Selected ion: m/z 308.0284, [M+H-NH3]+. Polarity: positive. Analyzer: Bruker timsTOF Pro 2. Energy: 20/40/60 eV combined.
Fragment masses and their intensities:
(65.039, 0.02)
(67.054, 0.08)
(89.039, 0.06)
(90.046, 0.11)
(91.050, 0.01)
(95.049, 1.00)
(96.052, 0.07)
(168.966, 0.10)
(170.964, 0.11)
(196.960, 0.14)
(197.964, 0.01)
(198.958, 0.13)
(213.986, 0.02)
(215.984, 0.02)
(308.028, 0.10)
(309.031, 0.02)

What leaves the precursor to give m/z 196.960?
C6H9NO
What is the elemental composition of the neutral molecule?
C14H17BrN2O2
Equivalents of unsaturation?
7
What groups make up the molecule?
amide, benzene ring, aryl bromide
Structure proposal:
Cc1cc(Br)cc(C(=O)NC2CCCC2C(N)=O)c1
